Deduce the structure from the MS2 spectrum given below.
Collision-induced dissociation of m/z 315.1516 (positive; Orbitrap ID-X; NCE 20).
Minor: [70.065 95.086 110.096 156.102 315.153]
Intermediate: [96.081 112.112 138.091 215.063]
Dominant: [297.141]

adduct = [M+H]+
neutral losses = H2O (water) to 297.141
formula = C15H20F2N2O3
smiles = c1(F)cc(OC)c(NC(=O)N2CCC(O)(CC)CC2)cc1F
